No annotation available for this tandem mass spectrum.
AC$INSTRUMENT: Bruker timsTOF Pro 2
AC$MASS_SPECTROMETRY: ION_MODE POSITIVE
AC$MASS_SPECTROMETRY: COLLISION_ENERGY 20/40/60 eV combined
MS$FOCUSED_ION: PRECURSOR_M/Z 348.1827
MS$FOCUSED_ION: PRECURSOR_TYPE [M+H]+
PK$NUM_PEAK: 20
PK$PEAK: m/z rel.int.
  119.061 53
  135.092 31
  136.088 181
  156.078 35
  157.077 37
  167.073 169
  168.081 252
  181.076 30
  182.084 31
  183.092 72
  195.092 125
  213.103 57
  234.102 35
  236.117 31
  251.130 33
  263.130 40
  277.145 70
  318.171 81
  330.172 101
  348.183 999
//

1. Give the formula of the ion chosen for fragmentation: C20H22N5O+
2. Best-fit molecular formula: C20H21N5O
3. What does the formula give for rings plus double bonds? 13
4. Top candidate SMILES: c1ccc(-n2nccc2C2OCCC2Nc2ccnc(C3CC3)n2)cc1
